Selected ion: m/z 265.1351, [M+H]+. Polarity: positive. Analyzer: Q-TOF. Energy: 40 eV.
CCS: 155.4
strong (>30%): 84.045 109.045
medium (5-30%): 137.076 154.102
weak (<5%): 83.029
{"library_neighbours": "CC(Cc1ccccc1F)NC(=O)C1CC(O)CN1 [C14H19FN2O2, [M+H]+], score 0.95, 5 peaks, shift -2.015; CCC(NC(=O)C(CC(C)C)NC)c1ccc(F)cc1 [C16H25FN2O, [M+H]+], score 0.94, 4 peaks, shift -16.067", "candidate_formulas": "C16H21ClO (-1.0 ppm), C14H17FN2O2 (+1.6 ppm), C12H22FO3P (-4.7 ppm), C9H18ClFN6 (+4.8 ppm), C14H20N2OS (-6.9 ppm); 13 CHNOPSFCl formulas within 10 ppm", "formula": "C14H17FN2O2", "fragments": "137.076 C9H10F+; 109.045 C7H6F+; 84.045 C4H6NO+", "smiles": "O=C1CCC(C(=O)NCCCc2cccc(F)c2)N1", "name": "N-[3-(3-fluorophenyl)propyl]-5-oxopyrrolidine-2-carboxamide"}
